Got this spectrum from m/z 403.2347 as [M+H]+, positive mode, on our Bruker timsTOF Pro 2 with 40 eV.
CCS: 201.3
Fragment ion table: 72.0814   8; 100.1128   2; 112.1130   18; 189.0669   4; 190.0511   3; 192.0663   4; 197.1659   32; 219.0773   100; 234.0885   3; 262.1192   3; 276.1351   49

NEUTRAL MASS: 402.2267
FORMULA: C21H30N4O4
SMILES: CCN(CC(=O)N1CCCCCC1)Cc1nc2cc(OC)c(OC)cc2c(=O)[nH]1
NAME: 2-({[2-(azepan-1-yl)-2-oxoethyl](ethyl)amino}methyl)-6,7-dimethoxy-3,4-dihydroquinazolin-4-one
